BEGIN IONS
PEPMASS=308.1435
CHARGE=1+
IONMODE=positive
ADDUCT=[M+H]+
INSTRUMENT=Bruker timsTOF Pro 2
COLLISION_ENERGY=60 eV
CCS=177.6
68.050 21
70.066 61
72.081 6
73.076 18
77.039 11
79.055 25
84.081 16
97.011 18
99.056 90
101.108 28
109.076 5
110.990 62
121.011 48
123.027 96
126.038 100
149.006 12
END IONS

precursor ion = C15H22N3O2S+
fragments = 126.038 C6H8NS+, 123.027 C7H7S+, 121.011 C7H5S+, 101.108 C5H13N2+, 99.056 C4H7N2O+, 73.076 C3H9N2+, 70.066 C4H8N+, 68.050 C4H6N+
formula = C15H21N3O2S
smiles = CN(C(=O)C1CC(=O)N(C)C1c1cccs1)C1CCNC1
